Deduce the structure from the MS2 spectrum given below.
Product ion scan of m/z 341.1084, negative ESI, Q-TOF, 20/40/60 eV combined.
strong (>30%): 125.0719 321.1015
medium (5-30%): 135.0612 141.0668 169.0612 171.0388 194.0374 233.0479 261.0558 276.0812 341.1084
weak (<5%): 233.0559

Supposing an [M-H]- ion, M works out to 341.1084 + 1.0073 = 342.1157 Da.
A 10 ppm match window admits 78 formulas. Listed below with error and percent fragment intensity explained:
C9H20ClFN8OS +1.0 ppm, 99%
C14H19FN4O3S -1.5 ppm, 100%
C16H20ClFN2O3 +3.0 ppm, 100%
C15H20FN2O4P +3.5 ppm, 100%
C14H16F2N4O4 +5.0 ppm, 100%
Tie-break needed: C16H20ClFN2O3 = C14H16F2N4O4 on fragment coverage. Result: C16H20ClFN2O3 (+3.0 ppm, RDBE 7).
MS2 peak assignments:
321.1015 C16H18ClN2O3-, loss of hydrogen fluoride (FH)
233.0479 C12H10ClN2O-, loss of C4H9FO2
171.0388 C9H9ClF-, loss of C7H10N2O3
141.0668 C6H9N2O2-, loss of C10H10ClFO
125.0719 C6H9N2O-, loss of C10H10ClFO2
Substructure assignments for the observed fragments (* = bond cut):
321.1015 *c1cc(Cl)ccc1C(C)(C)C(=O)N1CCCC(O)(C(N)=O)C1
171.0388 *C(C)(C)c1ccc(Cl)cc1F
141.0668 *N1CCCC(O)(C(N)=O)C1
125.0719 *N1CCCC(*)(C(N)=O)C1
The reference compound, CC(C)(C(=O)N1CCCC(O)(C(N)=O)C1)c1ccc(Cl)cc1F, has the formula C16H20ClFN2O3.
